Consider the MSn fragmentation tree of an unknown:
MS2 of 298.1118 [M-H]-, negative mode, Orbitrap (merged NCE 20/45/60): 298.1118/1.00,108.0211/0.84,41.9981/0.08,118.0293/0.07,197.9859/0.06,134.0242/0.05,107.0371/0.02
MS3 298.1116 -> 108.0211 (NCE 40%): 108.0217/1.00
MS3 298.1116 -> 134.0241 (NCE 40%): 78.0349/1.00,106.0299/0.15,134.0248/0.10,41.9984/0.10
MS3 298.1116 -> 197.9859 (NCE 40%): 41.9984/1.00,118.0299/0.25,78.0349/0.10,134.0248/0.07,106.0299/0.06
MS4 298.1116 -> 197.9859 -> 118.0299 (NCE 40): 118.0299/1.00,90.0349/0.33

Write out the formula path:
C14H20NO4S- -(C7H16)-> C7H4NO4S-
Question: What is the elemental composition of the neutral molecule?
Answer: C14H21NO4S
Question: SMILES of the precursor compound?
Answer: CCOc1ccc(S(=O)(=O)NC(=O)CC(C)(C)C)cc1
